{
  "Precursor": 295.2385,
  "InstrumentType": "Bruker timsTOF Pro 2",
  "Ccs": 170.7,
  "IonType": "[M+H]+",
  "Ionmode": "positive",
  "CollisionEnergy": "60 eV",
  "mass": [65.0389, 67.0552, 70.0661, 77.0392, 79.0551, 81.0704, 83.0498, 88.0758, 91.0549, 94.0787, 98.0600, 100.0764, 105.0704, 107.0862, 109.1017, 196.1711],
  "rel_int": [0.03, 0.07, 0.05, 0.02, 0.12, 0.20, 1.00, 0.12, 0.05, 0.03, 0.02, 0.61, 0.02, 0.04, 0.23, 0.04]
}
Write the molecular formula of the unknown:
C17H30N2O2
Library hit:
1-methyl-N-({1-[(morpholin-4-yl)methyl]cyclohexyl}methyl)cyclopropane-1-carboxamide
Structure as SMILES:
CC1(C(=O)NCC2(CN3CCOCC3)CCCCC2)CC1
